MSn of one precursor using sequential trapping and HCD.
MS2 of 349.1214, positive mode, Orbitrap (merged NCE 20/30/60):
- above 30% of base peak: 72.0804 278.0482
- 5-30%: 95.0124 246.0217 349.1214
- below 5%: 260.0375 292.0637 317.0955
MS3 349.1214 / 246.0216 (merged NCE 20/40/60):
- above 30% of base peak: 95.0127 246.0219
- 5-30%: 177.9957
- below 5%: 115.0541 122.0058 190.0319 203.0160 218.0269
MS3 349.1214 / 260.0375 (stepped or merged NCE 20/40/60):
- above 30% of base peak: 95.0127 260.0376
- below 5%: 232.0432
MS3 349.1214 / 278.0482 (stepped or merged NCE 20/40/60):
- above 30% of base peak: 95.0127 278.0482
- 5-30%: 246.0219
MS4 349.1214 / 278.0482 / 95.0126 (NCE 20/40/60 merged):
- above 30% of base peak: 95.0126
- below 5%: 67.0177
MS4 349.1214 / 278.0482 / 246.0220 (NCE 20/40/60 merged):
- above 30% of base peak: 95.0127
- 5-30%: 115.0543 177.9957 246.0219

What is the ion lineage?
C17H21N2O4S+, minus C5H13NO gives C12H8NO3S+
C17H21N2O4S+, minus C4H11NO gives C13H10NO3S+
C17H21N2O4S+, minus C4H9N gives C13H12NO4S+, minus C8H9NO2S gives C5H3O2+
C17H21N2O4S+, minus C4H9N gives C13H12NO4S+, minus CH4O gives C12H8NO3S+
Ionization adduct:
[M+H]+
Give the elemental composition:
C17H20N2O4S
Enter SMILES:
c1ccoc1C(=O)Nc1sc2c(c1C(=O)OC)CCN(C(C)C)C2
